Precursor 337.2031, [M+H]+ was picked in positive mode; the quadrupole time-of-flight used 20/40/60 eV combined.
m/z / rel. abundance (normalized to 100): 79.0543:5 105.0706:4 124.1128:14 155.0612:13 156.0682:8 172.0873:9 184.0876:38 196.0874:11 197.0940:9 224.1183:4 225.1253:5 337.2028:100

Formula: C20H24N4O
Smiles: CC(=O)N1CCCC1C1CCCN1c1ccnc(-c2ccccc2)n1
